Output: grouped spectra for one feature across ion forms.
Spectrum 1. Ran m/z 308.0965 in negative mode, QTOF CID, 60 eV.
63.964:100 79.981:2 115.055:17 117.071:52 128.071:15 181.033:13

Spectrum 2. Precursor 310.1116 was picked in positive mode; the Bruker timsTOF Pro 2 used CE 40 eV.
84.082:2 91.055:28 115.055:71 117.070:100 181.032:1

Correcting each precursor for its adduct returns 309.1038 from 308.0965 as [M-H]-; 309.1043 from 310.1116 as [M+H]+.
Question: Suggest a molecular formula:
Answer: C15H19NO4S
Question: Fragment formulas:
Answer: from the [M+H]+ precursor, 117.070 C9H9+, 115.055 C9H7+, 91.055 C7H7+
Question: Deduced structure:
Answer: CC1CCC(C(=O)O)N1S(=O)(=O)C1CC1c1ccccc1
